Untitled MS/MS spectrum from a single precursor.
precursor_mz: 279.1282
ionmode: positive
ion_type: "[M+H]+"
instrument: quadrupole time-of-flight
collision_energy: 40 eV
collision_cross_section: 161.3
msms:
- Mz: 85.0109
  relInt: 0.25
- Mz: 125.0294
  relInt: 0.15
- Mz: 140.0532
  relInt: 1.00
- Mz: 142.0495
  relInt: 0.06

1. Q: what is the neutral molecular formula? C13H18N4OS
2. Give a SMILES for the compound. CCc1nc(C(C)NCc2nc(C3CC3)no2)cs1
